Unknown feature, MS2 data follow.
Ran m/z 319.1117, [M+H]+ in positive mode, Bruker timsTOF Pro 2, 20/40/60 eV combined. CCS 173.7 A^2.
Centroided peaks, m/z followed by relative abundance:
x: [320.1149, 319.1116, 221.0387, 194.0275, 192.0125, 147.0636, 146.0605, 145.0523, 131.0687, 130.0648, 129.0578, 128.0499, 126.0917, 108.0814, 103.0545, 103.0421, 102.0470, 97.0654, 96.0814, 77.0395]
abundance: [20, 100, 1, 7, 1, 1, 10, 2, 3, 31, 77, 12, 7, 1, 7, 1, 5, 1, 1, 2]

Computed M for [M+H]+: 319.1117 - 1.0073 = 318.1044
Mass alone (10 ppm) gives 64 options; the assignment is C16H18N2O3S, error +1.9 ppm, RDBE 9.
Given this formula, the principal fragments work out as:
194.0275 C9H8NO2S+, loss of C7H11NO
129.0578 C9H7N+, loss of C7H12NO3S
128.0499 C9H6N+, loss of C7H13NO3S
126.0917 C7H12NO+, loss of C9H7NO2S
Bond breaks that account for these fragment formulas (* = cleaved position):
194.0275 *S(=O)(=O)c1cccc2ccncc12
129.0578 *c1cccc2ccncc12
128.0499 *c1cccc2ccncc12
126.0917 *N1CCC2(CCOC2)C1
Spectrum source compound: c1ccc(S(=O)(=O)N2CCC3(CCOC3)C2)c2cnccc12, C16H18N2O3S.
